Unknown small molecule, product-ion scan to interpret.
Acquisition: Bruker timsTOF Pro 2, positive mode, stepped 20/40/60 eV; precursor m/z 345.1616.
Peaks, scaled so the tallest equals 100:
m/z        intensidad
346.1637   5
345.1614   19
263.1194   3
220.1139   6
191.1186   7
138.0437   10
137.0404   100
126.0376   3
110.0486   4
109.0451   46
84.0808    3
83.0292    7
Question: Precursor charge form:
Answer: [M+H]+
Question: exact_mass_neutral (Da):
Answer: 344.1536
Question: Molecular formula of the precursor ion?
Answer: C19H22FN2O3+
Question: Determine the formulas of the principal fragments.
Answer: 220.1139 C13H15FNO+; 137.0404 C8H6FO+; 109.0451 C7H6F+; 84.0808 C5H10N+
Question: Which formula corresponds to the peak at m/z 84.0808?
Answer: C5H10N+
Question: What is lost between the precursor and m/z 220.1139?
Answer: C6H7NO2
Question: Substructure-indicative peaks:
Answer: 109.0451 = fluorobenzyl, 84.0808 = tetrahydropyridinium (piperidine type)
Question: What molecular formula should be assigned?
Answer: C19H21FN2O3
Question: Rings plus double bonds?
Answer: 10
Question: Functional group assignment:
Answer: amide, benzene ring, piperidine, furan, aryl fluoride
Question: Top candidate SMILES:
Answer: c1(F)ccc(C(=O)N2CCC(NC(=O)c3ccc(C)o3)CC2)cc1C
Question: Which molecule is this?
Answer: N-[1-(4-fluoro-3-methylbenzoyl)piperidin-4-yl]-5-methylfuran-2-carboxamide
